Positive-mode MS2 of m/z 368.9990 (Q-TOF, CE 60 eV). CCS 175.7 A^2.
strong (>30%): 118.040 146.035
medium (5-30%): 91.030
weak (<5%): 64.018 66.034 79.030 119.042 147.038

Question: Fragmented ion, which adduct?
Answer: [M+H]+
Question: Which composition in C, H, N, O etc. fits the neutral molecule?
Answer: C16H9BrN4O2
Question: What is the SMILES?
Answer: n12cccnc1c(C(=O)Oc1cnc3c(Br)cccc3c1)cn2
Question: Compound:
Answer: 8-bromoquinolin-3-yl pyrazolo[1,5-a]pyrimidine-3-carboxylate
